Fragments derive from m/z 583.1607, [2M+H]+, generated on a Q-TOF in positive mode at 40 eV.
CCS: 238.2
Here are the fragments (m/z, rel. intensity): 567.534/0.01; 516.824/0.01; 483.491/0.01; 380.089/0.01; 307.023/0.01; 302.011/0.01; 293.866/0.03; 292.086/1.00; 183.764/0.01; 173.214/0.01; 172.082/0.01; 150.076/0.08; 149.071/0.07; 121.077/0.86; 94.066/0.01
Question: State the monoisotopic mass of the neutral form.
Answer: 291.0775
Question: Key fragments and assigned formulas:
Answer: 149.071 C8H9N2O+, 121.077 C7H9N2+
Question: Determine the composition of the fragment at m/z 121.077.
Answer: C7H9N2+
Question: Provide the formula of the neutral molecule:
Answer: C14H14ClN3O2
Question: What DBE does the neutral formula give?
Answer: 9
Question: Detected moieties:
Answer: amide; phenol; benzene ring; pyrazole; aryl chloride
Question: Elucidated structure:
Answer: O=C(Nc1ccc(O)c(Cl)c1)C1CCc2cn[nH]c2C1
